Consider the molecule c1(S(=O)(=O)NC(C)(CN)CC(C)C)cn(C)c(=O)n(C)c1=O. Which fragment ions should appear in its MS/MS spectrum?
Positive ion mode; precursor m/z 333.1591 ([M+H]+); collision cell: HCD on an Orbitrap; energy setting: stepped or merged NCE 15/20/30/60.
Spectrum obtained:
MAJOR, > 30 % at m/z 55.0540 114.1272.
MODERATE, 5–30 % at m/z 69.0695 97.1007 333.1588.
MINOR, ≤ 5 % at m/z 44.0493 57.0696 58.0649.
